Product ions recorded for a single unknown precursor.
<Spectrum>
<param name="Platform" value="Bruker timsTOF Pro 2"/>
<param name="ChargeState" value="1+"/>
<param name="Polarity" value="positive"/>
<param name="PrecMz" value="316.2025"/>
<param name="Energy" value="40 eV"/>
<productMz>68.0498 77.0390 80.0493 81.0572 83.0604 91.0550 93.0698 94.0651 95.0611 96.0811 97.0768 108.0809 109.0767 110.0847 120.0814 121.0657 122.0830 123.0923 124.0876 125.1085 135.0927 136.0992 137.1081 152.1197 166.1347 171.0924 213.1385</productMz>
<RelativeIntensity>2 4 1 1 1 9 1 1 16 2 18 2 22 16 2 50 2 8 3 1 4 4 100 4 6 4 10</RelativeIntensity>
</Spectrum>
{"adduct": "[M+H]+", "formula": "C18H25N3O2", "name": "(2R)-2-methoxy-N-methyl-N-{[1-methyl-3-(propan-2-yl)-1H-pyrazol-4-yl]methyl}-2-phenylacetamide", "smiles": "COC(C(=O)N(C)Cc1cn(C)nc1C(C)C)c1ccccc1"}
